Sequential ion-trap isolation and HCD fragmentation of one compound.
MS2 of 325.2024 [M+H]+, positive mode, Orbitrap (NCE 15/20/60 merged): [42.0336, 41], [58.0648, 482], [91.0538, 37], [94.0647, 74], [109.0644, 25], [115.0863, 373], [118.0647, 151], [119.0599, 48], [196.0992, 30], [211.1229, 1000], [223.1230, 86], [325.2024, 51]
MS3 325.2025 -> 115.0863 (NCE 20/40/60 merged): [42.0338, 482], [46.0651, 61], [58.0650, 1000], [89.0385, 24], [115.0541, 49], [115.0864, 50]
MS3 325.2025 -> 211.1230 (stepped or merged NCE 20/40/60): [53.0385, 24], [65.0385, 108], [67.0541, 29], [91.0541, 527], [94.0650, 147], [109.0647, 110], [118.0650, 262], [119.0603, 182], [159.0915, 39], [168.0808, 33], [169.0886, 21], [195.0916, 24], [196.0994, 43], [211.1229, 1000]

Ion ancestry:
C19H25N4O+ -(C14H14N2)-> C5H11N2O+
C19H25N4O+ -(C5H10N2O)-> C14H15N2+
Formula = C19H24N4O
Smiles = c1(C)ccc(-n2cc(C3=CCN(CC(=O)NCC)CC3)cn2)cc1
